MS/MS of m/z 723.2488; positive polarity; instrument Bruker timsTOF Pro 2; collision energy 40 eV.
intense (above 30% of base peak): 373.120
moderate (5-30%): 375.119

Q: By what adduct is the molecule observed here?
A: [2M+Na]+
Q: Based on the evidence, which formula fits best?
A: C17H22N2O4S
